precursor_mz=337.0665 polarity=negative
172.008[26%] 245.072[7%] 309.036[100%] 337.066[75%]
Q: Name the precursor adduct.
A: [M-H]-
Q: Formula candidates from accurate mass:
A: C15H15FN2O4S (+0.4 ppm), C10H11ClN10O2 (-5.1 ppm), C15H18N2O3S2 (-6.2 ppm); 105 CHNOPSFCl formulas within 10 ppm
Q: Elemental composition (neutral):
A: C15H15FN2O4S
Q: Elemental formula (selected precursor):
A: C15H14FN2O4S-
Q: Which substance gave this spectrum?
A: N-(6-fluoro-3,4-dihydro-2H-1-benzopyran-4-yl)-6-methoxypyridine-3-sulfonamide
Q: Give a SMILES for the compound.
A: COc1ccc(S(=O)(=O)NC2CCOc3ccc(F)cc32)cn1
Q: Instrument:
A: Bruker timsTOF Pro 2
Q: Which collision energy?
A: 20 eV
Q: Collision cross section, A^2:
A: 185.5
